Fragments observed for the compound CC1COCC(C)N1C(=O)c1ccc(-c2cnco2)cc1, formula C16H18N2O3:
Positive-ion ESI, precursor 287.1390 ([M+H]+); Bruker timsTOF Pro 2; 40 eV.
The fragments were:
MEDIUM, 5 to 30%: m/z 144.045 116.050 117.034
LARGE, over 30%: m/z 172.040 89.039
